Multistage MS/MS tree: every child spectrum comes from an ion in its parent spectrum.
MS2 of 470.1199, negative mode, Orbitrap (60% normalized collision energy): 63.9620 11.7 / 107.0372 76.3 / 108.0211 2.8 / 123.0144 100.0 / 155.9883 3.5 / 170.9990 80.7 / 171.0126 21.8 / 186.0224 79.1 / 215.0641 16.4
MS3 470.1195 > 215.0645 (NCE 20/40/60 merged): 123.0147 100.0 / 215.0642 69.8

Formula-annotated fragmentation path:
C23H24N3O4S2- -(C11H13NO4S)-> C12H11N2S-
1. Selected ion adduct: [M-H]-
2. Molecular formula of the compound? C23H25N3O4S2
3. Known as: BI-6C9
4. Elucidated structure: COc1ccc(S(=O)(=O)NCCCC(=O)Nc2ccc(Sc3ccc(N)cc3)cc2)cc1
